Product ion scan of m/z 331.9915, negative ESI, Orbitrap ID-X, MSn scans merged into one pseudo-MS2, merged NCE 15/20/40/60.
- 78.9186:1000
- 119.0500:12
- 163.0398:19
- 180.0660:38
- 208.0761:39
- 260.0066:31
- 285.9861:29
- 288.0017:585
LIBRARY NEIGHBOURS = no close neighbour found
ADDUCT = [M-H]-
FORMULA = C15H12BrNO3
FRAGMENTS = 288.0017 C14H11BrNO-; 260.0066 C13H11BrN-; 208.0761 C14H10NO-; 180.0660 C9H10NO3-; 78.9186 Br-
NEUTRAL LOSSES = CO2 (carbon dioxide) to 288.0017
DIAGNOSTIC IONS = 78.9186 = bromide
CLASS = Benzene and substituted derivatives / Benzophenones
SMILES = Nc1c(CC(=O)O)cccc1C(=O)c1ccc(Br)cc1
NAME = Bromfenac
